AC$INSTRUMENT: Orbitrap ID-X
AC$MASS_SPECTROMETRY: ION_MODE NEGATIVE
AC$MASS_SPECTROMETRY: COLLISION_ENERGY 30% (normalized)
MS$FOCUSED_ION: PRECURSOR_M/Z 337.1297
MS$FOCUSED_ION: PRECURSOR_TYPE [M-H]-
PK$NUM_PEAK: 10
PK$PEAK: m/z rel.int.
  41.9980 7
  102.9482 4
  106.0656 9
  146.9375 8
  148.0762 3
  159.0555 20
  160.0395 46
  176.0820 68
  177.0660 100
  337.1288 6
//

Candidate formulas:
C13H19ClN8O (-0.2 ppm), C10H22N6O5S (-0.8 ppm), C10H19F5N4O3 (-2.2 ppm), C18H18N4O3 (-2.7 ppm); 28 CHNOPSFCl formulas within 5 ppm
Molecular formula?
C18H18N4O3
Deduce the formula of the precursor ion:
C18H17N4O3-
Which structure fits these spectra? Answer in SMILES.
CC(=O)Nc1ccc(C=NNC(=O)CNC(=O)c2ccccc2)cc1
